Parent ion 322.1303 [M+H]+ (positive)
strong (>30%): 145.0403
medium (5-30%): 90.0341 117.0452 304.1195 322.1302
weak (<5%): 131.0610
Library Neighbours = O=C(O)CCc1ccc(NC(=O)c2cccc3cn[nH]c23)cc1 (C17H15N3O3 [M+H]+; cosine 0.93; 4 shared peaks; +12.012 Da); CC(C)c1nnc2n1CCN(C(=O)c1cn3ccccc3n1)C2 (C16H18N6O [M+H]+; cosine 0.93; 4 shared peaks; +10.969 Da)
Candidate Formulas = C17H15N5O2 (+1.4 ppm), C13H20FNO7 (+2.0 ppm), C14H16FN5O3 (-2.2 ppm), C13H23NO6S (-4.9 ppm), C14H21F2NO3S (+6.2 ppm); 47 CHNOPSFCl formulas within 10 ppm
Formula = C17H15N5O2
Smiles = Cc1ccc(-c2n[nH]c(NC(=O)c3cccc4cn[nH]c34)c2C)o1
Name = N-[4-methyl-3-(5-methylfuran-2-yl)-1H-pyrazol-5-yl]-1H-indazole-7-carboxamide
Instrument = Bruker timsTOF Pro 2
Collision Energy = 20/40/60 eV combined
Ccs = 175.1
